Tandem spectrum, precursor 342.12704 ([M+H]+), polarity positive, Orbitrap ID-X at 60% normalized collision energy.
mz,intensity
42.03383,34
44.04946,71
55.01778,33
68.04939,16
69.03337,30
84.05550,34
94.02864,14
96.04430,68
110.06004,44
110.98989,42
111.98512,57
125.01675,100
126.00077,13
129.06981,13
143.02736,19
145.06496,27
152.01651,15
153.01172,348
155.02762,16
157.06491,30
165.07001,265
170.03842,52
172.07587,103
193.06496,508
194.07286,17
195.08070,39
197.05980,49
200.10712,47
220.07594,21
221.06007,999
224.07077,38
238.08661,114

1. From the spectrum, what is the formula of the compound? C18H19N3O2S
2. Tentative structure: CCOc1ccc2ccccc2c1C1NC(=S)NC(C)=C1C(N)=O
